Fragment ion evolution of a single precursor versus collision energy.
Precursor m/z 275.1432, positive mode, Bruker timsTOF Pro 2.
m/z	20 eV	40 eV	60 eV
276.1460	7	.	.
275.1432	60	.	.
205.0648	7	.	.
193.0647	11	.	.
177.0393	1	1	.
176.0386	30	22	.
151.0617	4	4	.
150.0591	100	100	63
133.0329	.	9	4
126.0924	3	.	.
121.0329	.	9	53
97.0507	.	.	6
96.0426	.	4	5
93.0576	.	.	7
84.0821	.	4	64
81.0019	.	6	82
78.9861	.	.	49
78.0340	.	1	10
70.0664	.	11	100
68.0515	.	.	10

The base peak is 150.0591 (C5H12NO2S+) when the collision energy is low and 70.0664 (C4H8N+) when it is high.
adduct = [M+H]+
formula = C12H22N2O3S
name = 3-methanesulfonyl-N-(4-methylpent-3-en-1-yl)pyrrolidine-1-carboxamide
smiles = S(C)(=O)(=O)C1CCN(C(=O)NCCC=C(C)C)C1
